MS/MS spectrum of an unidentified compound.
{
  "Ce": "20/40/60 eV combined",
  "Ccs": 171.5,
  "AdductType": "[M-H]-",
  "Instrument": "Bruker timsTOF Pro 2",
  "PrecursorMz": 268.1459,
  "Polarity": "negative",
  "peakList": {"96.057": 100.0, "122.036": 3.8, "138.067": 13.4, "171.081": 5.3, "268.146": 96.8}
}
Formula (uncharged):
C16H19N3O
Tentative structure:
N(C(=O)CC1CCc2ccccc2C1)c1cc(C)n[nH]1
